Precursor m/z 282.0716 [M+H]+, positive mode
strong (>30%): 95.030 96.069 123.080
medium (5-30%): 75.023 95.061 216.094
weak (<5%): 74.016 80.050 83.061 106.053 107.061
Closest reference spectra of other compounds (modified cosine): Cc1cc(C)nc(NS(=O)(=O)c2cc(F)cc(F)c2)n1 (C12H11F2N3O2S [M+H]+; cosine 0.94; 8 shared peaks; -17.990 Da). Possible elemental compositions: C9H13F2N3O3S (-0.9 ppm), C11H11N3O6 (-1.6 ppm), C10H17FNO3PS (-2.7 ppm), C12H12FN3O2S (+3.2 ppm), C13H13FNO3P (+9.3 ppm); 40 CHNOPSFCl formulas within 10 ppm. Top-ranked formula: C12H12FN3O2S. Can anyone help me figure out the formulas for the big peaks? 95.061 C5H7N2+; 95.030 C6H4F+; 75.023 C6H3+. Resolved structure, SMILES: Cc1cc(C)nc(NS(=O)(=O)c2cccc(F)c2)n1. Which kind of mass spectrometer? Bruker timsTOF Pro 2. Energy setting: 40 eV.
